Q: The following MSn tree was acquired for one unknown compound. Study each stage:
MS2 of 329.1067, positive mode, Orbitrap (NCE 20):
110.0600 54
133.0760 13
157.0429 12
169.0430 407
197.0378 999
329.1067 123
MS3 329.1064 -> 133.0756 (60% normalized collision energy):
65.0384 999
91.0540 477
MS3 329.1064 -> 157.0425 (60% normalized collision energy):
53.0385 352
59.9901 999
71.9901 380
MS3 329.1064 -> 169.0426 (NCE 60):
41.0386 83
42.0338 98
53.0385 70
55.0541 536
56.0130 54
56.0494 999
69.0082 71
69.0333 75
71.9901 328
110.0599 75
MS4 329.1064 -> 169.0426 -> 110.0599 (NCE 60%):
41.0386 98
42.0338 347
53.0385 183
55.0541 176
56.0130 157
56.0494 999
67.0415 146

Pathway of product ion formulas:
C16H17N4O2S+ -(C8H8N2O2S)-> C8H9N2+
C16H17N4O2S+ -(C10H8N2O)-> C6H9N2OS+
C16H17N4O2S+ -(C9H8N2O)-> C7H9N2OS+ -(CHNS)-> C6H8NO+
1. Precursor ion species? [M+H]+
2. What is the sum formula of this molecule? C16H16N4O2S
3. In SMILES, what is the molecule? Cc1ccc(-c2noc(CSc3nc(=O)c(C)c(C)[nH]3)n2)cc1
